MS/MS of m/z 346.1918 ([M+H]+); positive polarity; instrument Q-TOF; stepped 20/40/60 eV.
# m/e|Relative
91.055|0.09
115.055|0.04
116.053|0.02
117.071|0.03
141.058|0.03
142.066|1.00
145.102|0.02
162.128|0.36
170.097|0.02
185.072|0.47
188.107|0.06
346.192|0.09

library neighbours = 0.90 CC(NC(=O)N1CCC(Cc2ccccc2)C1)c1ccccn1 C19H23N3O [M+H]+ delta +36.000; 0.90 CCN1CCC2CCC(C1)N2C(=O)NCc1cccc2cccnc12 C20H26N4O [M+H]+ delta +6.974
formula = C22H23N3O
precursor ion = C22H24N3O+
rdbe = 13
groups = urea; benzene ring; pyridine; pyrrolidine
smiles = c1cccc(CC2CCCN2C(=O)NCc2cccc3cccnc23)c1
name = 2-benzyl-N-[(quinolin-8-yl)methyl]pyrrolidine-1-carboxamide
